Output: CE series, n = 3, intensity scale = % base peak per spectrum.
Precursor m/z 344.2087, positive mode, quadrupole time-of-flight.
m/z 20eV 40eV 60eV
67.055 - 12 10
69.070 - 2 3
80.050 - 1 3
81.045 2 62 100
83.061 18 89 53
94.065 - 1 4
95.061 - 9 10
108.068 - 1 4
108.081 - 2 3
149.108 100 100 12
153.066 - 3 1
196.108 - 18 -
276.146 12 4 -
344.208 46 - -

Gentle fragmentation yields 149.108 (C9H13N2+) as the main ion, while stronger fragmentation makes 81.045 (C4H5N2+) the main ion.
adduct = [M+H]+
fragments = 276.146 C13H18N5O2+; 196.108 C9H14N3O2+; 149.108 C9H13N2+; 95.061 C5H7N2+; 83.061 C4H7N2+; 81.045 C4H5N2+; 67.055 C5H7+
formula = C18H25N5O2
smiles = C1N(Cc2ccnn2C2CCCC2)CC2COCC12c1nnc(C)o1
